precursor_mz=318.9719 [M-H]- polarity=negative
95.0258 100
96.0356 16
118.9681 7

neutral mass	319.9789
formula	C11H10Cl2N2O3S
fragments	95.0258 C4H3N2O-
smiles	Cc1noc(CS(=O)(=O)Cc2ccc(Cl)cc2Cl)n1
name	5-{[(2,4-dichlorophenyl)methanesulfonyl]methyl}-3-methyl-1,2,4-oxadiazole
instrument	Bruker timsTOF Pro 2
collision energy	60 eV
ccs	165.2
